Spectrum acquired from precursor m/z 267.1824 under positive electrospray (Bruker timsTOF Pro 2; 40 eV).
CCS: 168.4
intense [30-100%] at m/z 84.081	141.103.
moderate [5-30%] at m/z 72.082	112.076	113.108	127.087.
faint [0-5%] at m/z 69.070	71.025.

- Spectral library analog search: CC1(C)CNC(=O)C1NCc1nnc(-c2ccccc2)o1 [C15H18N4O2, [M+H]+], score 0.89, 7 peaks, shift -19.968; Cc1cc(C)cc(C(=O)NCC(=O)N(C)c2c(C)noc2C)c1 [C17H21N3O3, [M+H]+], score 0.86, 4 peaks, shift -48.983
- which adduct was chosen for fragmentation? [M+H]+
- neutral_monoisotopic_mass: 266.1743
- Give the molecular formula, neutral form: C13H22N4O2
- What's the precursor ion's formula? C13H23N4O2+
- Assign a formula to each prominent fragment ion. 141.103 C7H13N2O+; 127.087 C6H11N2O+; 113.108 C6H13N2+; 84.081 C5H10N+; 72.082 C4H10N+
- RDB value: 5
- Name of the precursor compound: 3-{[(5-tert-butyl-1,3,4-oxadiazol-2-yl)methyl]amino}-4,4-dimethylpyrrolidin-2-one
- Propose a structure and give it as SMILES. C(C)(C)(C)c1nnc(CNC2C(=O)NCC2(C)C)o1
